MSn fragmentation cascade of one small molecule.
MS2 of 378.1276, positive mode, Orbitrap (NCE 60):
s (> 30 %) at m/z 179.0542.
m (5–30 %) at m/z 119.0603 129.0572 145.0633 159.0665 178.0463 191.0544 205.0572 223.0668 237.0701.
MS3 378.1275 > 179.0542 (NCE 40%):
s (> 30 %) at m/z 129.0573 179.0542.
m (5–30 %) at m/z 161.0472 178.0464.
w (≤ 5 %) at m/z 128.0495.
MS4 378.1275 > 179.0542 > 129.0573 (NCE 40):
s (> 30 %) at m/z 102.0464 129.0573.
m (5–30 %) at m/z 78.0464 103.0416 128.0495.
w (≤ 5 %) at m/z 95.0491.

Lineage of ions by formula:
C19H14F2N7+ -(C9H7N6)-> C10H7F2N+ -(CF2)-> C9H7N+
{"adduct": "[M+H]+", "formula": "C19H13F2N7", "class": "Quinolines and derivatives", "smiles": "Cn1cc(-c2ccc3nnc(C(F)(F)c4ccc5ncccc5c4)n3n2)cn1"}
